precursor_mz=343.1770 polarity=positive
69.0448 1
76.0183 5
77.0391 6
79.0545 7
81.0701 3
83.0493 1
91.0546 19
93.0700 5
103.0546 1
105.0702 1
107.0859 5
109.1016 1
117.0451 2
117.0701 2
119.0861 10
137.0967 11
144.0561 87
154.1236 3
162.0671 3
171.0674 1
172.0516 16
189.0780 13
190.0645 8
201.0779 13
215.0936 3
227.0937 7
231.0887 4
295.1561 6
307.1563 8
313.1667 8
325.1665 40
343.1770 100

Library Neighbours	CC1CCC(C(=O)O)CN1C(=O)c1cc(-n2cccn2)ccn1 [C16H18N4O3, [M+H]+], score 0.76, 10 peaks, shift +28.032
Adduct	[M+H]+
Neutral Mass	342.1692
Formula	C18H22N4O3
Fragments	325.1665 C18H21N4O2+, 201.0779 C10H9N4O+, 189.0780 C9H9N4O+, 172.0516 C9H6N3O+, 144.0561 C8H6N3+, 137.0967 C9H13O+, 119.0861 C9H11+, 91.0546 C7H7+
Smiles	O=C(NCC1CCC2(CCOCC2)O1)c1cc(-n2cccn2)ccn1
Name	N-({1,8-dioxaspiro[4.5]decan-2-yl}methyl)-4-(1H-pyrazol-1-yl)pyridine-2-carboxamide
Instrument	Bruker timsTOF Pro 2
Collision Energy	20/40/60 eV combined
Ccs	183.0
